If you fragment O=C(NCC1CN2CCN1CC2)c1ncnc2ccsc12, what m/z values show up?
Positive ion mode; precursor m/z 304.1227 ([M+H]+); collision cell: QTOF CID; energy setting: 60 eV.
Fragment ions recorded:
mass       Rel. Int.  annotation
70.0660    5          C4H8N+
82.0655    2          C5H8N+
83.0612    8          C4H7N2+
84.0689    8          C4H8N2+
94.0651    5          C6H8N+
96.0813    3          C6H10N+
99.0924    10         C5H11N2+
107.9912   8
110.0843   8          C6H10N2+
125.1084   9          C7H13N2+
135.0019   100        C6H3N2S+
137.0172   4          C6H5N2S+
168.1132   2          C8H14N3O+
Ion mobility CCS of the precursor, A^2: 175.8
